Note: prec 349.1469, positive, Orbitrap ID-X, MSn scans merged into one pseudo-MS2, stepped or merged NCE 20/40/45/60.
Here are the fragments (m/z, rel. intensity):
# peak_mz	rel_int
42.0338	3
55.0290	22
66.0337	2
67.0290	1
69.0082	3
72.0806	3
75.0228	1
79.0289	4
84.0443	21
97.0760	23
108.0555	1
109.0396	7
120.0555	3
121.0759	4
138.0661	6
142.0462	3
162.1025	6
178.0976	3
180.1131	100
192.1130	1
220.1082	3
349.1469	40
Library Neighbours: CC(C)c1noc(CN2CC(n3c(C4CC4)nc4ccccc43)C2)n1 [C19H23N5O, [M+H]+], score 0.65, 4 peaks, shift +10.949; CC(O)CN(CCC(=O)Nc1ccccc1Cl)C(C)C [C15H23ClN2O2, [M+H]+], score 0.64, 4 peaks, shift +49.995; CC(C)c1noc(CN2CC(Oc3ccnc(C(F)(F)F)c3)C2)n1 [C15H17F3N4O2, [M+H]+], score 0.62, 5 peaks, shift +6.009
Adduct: [M+H]+
Neutral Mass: 348.1398
Formula: C17H18F2N4O2
Rdbe: 10
Smiles: Cc1cc(OCC(=O)Nc2ccc(F)cc2F)nc(N2CCCC2)n1
